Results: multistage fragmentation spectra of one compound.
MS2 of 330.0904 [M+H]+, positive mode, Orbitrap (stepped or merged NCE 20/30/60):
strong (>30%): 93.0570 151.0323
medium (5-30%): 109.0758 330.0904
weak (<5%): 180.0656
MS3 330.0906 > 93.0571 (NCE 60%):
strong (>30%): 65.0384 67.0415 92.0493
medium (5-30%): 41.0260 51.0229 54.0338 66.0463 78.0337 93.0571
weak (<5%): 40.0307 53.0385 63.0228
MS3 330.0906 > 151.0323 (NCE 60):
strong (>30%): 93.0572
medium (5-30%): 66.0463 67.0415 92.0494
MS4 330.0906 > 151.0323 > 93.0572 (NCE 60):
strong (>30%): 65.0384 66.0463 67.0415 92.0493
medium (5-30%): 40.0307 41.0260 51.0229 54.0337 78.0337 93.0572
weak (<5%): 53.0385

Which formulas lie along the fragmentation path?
C16H16N3O3S+ -(C10H9N2O3S)-> C6H7N+
C16H16N3O3S+ -(C9H9NO3)-> C7H7N2S+ -(CNS)-> C6H7N+
Q: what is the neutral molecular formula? C16H15N3O3S. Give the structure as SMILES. COC(=O)c1cccc(C(=O)NC(=S)NCc2cccnc2)c1. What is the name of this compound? methyl 3-{[(pyridin-3-ylmethyl)carbamothioyl]carbamoyl}benzoate.
